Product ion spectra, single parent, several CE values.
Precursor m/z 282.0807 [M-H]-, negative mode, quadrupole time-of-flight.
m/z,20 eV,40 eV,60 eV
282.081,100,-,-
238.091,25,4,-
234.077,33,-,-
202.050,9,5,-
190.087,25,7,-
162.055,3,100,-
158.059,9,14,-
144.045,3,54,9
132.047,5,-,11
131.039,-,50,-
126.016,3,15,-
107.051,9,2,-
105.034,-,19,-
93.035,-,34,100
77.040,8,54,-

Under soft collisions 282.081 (C13H16NO4S-) leads; under hard collisions 93.035 (C6H5O-) leads.
Fragments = 238.091 C12H16NO2S-, 234.077 C12H12NO4-, 190.087 C11H12NO2-, 162.055 C9H8NO2-, 158.059 C10H8NO-, 144.045 C9H6NO-, 132.047 C5H10NOS-, 131.039 C8H5NO-
Formula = C13H17NO4S
Smiles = COc1ccccc1C(=O)NC(CCSC)C(=O)O
